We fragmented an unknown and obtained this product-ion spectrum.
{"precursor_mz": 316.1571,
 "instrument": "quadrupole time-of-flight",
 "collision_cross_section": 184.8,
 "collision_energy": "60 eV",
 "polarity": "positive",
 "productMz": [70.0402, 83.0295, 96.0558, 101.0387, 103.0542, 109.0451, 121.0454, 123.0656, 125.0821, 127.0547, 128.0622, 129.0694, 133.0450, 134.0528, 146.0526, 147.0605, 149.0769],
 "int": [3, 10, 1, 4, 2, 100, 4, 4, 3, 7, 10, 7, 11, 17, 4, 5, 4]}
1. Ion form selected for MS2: [M+H]+
2. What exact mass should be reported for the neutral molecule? 315.1495
3. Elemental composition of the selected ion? C16H19FN5O+
4. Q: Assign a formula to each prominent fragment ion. 134.0528 C9H7F+, 133.0450 C9H6F+, 109.0451 C7H6F+
5. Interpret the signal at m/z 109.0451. C7H6F+
6. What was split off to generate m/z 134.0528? C7H12N5O
7. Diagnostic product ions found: 109.0451 = fluorobenzyl
8. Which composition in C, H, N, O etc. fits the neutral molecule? C16H18FN5O
9. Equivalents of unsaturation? 10
10. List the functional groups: urea, benzene ring, aryl fluoride
11. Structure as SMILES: O=C(NC1CC(c2ccc(F)cc2)C1)N1CCn2ncnc2C1
